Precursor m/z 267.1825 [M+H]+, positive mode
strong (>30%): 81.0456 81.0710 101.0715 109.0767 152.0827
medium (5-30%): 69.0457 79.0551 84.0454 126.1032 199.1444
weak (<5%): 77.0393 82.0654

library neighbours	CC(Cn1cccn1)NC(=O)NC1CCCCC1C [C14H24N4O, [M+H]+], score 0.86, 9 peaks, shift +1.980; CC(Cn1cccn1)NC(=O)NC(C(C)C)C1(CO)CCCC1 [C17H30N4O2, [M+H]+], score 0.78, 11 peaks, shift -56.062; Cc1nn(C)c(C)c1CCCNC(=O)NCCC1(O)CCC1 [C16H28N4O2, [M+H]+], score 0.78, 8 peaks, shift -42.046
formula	C13H22N4O2
precursor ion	C13H23N4O2+
fragments	199.1444 C10H19N2O2+, 152.0827 C7H10N3O+, 126.1032 C6H12N3+, 109.0767 C6H9N2+, 101.0715 C4H9N2O+, 81.0710 C6H9+, 81.0456 C4H5N2+, 79.0551 C6H7+
name	1-(4-hydroxycyclohexyl)-3-[1-(1H-pyrazol-1-yl)propan-2-yl]urea
smiles	C(=O)(NC(C)Cn1cccn1)NC1CCC(O)CC1
instrument	Bruker timsTOF Pro 2
collision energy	40 eV
ccs	167.8
